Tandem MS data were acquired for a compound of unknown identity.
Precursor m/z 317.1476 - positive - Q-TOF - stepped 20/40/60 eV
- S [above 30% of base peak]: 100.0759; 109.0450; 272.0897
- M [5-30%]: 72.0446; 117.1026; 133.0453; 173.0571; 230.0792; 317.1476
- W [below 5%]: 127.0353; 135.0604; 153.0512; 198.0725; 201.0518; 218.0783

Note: [M+H]+ assumed; M = 317.1476 - 1.0073 = 316.1403 Da.
10 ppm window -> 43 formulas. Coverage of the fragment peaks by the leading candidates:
C15H19F3N2O2 +1.5 ppm, 98%
C9H21FN4O7 +2.8 ppm, 78%
C18H18F2N2O +5.1 ppm, 89%
Fragment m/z 173.0571 (C9H8F3+) is derivable from C15H19F3N2O2 only; C18H18F2N2O lacks the atoms for it.
Fragment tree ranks C15H19F3N2O2 first (+1.5 ppm, RDBE 6).
Fragment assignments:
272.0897 C13H13F3NO2+, loss of dimethylamine or ethylamine (C2H7N)
230.0792 C11H11F3NO+, loss of C4H9NO
198.0725 C10H10F2NO+, loss of C5H10FNO
173.0571 C9H8F3+, loss of C6H12N2O2
153.0512 C9H7F2+, loss of C6H13FN2O2
133.0453 C9H6F+, loss of C6H14F2N2O2
117.1026 C5H13N2O+, loss of C10H7F3O
100.0759 C5H10NO+, loss of C10H10F3NO
72.0446 C3H6NO+, loss of C12H14F3NO
Which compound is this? N-[2-(dimethylcarbamoyl)ethyl]-4,4,4-trifluoro-3-phenylbutanamide, C15H19F3N2O2, SMILES CN(C)C(=O)CCNC(=O)CC(c1ccccc1)C(F)(F)F.
